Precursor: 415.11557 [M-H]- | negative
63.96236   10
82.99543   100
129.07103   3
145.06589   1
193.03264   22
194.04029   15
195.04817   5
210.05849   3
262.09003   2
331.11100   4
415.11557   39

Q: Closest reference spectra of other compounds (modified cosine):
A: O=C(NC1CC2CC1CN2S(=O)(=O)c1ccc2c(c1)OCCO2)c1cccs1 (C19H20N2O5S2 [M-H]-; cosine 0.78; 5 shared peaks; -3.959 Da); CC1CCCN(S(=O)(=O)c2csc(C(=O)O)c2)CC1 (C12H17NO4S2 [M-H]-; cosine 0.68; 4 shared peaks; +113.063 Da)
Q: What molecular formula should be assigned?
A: C21H24N2O3S2
Q: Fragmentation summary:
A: 331.11100 C17H19N2O3S-, 195.04817 C10H11O2S-, 194.04029 C10H10O2S-, 193.03264 C10H9O2S-, 82.99543 C4H3S-, 63.96236 O2S-
Q: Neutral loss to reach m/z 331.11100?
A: C4H4S
Q: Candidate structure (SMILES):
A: C1C(NC(=O)c2cccs2)C2CC1N(S(=O)(=O)c1ccc3c(c1)CCCC3)C2
Q: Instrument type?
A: Orbitrap ID-X, MSn scans merged into one pseudo-MS2
Q: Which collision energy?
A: merged NCE 20/40/45/60
